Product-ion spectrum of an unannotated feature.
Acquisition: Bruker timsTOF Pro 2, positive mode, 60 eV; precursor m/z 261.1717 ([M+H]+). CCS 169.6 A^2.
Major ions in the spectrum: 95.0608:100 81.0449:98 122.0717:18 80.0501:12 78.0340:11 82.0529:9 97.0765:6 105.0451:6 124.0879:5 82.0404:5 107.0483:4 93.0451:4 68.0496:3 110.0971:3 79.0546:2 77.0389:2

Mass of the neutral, [M+H]+ basis: 261.1717 - 1.0073 = 260.1644 Da
Of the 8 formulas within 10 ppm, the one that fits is C14H20N4O (+2.7 ppm, RDBE 7).
Candidate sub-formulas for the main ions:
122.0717 C6H8N3+, loss of C8H13NO
105.0451 C6H5N2+, loss of C8H16N2O
95.0608 C5H7N2+, loss of C9H14N2O
80.0501 C5H6N+, loss of C9H15N3O
78.0340 C5H4N+, loss of C9H17N3O
Proposed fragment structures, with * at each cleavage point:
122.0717 *c1cc(C)nc(NC)n1
95.0608 *c1cc(C)nc(*)n1
Best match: 4-[(3aR,6aS)-octahydrocyclopenta[c]pyrrole-2-carbonyl]-N,6-dimethylpyrimidin-2-amine (C14H20N4O), SMILES CNc1nc(C)cc(C(=O)N2CC3CCCC3C2)n1
